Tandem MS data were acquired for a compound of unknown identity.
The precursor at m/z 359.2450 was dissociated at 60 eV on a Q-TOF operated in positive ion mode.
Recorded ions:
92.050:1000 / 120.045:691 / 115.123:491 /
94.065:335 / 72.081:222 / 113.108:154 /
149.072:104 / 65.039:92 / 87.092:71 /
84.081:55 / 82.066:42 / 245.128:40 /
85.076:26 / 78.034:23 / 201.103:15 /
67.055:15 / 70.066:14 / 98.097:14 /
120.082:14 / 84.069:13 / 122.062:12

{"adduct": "[M+H]+", "precursor_ion": "C20H31N4O2+", "fragments": "149.072 C8H9N2O+, 120.045 C7H6NO+, 115.123 C6H15N2+, 113.108 C6H13N2+, 94.065 C6H8N+, 92.050 C6H6N+, 72.081 C4H10N+, 65.039 C5H5+", "diagnostic_ions": "84.081 = tetrahydropyridinium (piperidine type)", "formula": "C20H30N4O2", "rdbe": "8", "groups": "amide, tertiary amine, pyridine, piperidine, piperazine", "smiles": "C1CN(C(=O)CC2CCN(C(=O)c3ccnc(C)c3)CC2)CCN1CC"}
